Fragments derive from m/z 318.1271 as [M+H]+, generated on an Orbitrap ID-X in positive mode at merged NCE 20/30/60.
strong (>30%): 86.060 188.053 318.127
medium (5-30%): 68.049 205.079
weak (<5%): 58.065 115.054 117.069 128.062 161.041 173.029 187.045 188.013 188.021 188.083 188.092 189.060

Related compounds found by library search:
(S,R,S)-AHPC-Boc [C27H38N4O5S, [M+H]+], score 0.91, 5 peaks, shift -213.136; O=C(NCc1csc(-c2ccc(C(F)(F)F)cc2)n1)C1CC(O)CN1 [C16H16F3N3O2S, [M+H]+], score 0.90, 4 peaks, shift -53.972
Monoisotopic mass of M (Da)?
317.1198
Empirical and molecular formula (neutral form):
C16H19N3O2S
Identify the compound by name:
(2S,4R)-4-hydroxy-N-(4-(4-methylthiazol-5-yl)benzyl)pyrrolidine-2-carboxamide
Candidate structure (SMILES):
Cc1ncsc1-c1ccc(CNC(=O)C2CC(O)CN2)cc1
